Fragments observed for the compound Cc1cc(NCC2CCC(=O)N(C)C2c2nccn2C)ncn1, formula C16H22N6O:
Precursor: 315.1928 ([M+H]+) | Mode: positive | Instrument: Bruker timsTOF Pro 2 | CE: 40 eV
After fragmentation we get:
peak | m/z | relative abundance [%] | Ion
---: | ---: | ---: | ---:
1 | 206.130 | 8 | C11H16N3O+
2 | 194.130 | 12 | C10H16N3O+
3 | 176.119 | 4 | C10H14N3+
4 | 175.088 | 5 | C10H11N2O+
5 | 163.087 | 68 | C9H11N2O+
6 | 147.092 | 3 | C9H11N2+
7 | 135.092 | 18 | C8H11N2+
8 | 133.077 | 11 | C8H9N2+
9 | 124.076 | 39 | C7H10NO+
10 | 122.072 | 100 | C6H8N3+
11 | 121.077 | 18 | C7H9N2+
12 | 96.082 | 9 | C6H10N+
13 | 95.061 | 7 | C5H7N2+
14 | 83.061 | 8 | C4H7N2+
CCS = 177.9
